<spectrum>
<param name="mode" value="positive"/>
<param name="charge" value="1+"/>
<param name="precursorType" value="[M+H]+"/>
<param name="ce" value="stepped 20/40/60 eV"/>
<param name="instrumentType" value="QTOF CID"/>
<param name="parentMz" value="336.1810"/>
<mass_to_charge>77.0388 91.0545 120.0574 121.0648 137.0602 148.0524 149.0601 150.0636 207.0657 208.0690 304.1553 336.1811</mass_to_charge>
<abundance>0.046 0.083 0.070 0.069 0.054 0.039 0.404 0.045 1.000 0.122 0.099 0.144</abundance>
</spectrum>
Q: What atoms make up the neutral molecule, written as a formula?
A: C18H25NO5
Q: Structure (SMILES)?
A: O=C(O)COc1c(C)cc(C(=O)NC2CCCCC2OC)cc1C
Q: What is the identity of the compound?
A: 2-(4-{[(1S,2S)-2-methoxycyclohexyl]carbamoyl}-2,6-dimethylphenoxy)acetic acid
